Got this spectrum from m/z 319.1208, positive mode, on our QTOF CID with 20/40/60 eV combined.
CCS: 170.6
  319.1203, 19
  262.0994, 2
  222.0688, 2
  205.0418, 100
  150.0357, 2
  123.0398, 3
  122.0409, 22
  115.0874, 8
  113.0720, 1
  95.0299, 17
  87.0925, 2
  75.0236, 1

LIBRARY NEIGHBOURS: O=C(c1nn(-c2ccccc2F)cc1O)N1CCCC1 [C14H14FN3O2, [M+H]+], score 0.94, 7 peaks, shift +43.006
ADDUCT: [M+H]+
FORMULA: C15H15FN4O3
FRAGMENTS: 205.0418 C10H6FN2O2+, 115.0874 C5H11N2O+, 95.0299 C6H4F+
SMILES: C1(=O)NCCC1N(C)C(=O)c1nn(-c2ccc(F)cc2)cc1O
NAME: 1-(4-fluorophenyl)-4-hydroxy-N-methyl-N-(2-oxopyrrolidin-3-yl)-1H-pyrazole-3-carboxamide
